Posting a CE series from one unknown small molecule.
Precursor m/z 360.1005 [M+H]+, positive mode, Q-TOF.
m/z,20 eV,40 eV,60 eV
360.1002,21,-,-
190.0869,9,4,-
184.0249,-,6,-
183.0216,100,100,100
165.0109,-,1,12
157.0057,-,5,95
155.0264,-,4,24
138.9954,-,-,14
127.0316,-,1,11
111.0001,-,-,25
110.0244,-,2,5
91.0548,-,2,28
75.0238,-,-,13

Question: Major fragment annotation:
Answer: 183.0216 C9H8ClO2+; 165.0109 C9H6ClO+; 157.0057 C7H6ClO2+; 155.0264 C8H8ClO+; 138.9954 C7H4ClO+; 127.0316 C7H8Cl+; 111.0001 C6H4Cl+; 91.0548 C7H7+
Question: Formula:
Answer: C19H18ClNO4
Question: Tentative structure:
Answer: O=C1C2C3C=CC(CC3)C2C(=O)N1Cc1cc2c(cc1Cl)OCCO2
